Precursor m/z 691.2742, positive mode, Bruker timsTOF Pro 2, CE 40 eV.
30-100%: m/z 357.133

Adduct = [2M+Na]+
Formula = C19H18N4O2
Fragments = 357.133 C19H18N4NaO2+
